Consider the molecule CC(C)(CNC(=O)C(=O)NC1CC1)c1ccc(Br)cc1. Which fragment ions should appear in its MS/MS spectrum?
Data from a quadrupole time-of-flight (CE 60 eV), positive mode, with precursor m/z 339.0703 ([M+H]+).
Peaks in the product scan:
	[89.039,16]
	[90.047,45]
	[104.062,15]
	[115.054,8] = C9H7+
	[117.070,30] = C9H9+
	[132.094,4] = C10H12+
	[154.949,5] = C6H4Br+
	[168.965,100]
CCS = 168.6
